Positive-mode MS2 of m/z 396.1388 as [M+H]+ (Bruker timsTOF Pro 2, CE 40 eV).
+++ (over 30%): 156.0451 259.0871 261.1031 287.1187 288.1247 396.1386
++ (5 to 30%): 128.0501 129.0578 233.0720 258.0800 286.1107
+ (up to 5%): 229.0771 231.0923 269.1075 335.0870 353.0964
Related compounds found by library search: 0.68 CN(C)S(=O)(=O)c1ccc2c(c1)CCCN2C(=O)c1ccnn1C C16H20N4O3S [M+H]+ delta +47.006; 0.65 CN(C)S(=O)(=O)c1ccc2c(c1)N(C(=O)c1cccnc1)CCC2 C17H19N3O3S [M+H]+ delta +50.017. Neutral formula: C21H21N3O3S. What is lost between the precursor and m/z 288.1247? C2H6NO2S. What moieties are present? amide, sulfonamide, benzene ring, pyridine. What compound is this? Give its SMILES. CN(C)S(=O)(=O)c1ccc2c(c1)N(C(=O)c1ccnc3ccccc13)CCC2.
